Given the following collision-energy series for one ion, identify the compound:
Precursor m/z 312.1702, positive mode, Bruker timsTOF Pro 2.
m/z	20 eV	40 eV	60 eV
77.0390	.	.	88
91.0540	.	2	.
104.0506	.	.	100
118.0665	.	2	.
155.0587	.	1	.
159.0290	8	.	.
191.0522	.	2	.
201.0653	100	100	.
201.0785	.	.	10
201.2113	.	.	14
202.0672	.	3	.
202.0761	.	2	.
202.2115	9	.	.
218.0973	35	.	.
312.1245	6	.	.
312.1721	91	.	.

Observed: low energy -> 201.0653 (C11H9N2O2+) base peak; high energy -> 104.0506 (C7H6N+) base peak.
1. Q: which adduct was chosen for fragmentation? [M+H-CH3OH]+
2. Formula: C19H25N3O3
3. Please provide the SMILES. COc1cn(-c2ccccc2)nc1C(=O)N1CCCC(C)(OC)CC1
